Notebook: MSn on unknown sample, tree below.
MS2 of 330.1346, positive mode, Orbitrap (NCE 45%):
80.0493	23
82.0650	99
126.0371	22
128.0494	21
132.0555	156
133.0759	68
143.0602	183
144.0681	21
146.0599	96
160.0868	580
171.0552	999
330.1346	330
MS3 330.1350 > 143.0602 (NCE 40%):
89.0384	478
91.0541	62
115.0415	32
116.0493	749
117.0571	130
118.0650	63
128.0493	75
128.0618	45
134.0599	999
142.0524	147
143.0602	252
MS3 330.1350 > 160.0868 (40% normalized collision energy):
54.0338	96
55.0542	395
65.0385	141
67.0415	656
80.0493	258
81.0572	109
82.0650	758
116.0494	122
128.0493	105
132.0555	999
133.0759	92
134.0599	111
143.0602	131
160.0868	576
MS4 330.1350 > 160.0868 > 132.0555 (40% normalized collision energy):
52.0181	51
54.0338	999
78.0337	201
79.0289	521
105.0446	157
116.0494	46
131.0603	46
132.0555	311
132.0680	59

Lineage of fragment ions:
C19H16N5O+ -(C10H9N3O)-> C9H7N2+
C19H16N5O+ -(C10H6N2O)-> C9H10N3+ -(C2H4)-> C7H6N3+
Q: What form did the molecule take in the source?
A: [M+H]+
Q: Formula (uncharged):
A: C19H15N5O
Q: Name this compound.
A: 2-cyclopropyl-N-(quinolin-5-yl)imidazo[1,2-b]pyridazine-6-carboxamide
Q: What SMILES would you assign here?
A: C1CC1c1cn2nc(C(=O)Nc3cccc4ncccc34)ccc2n1
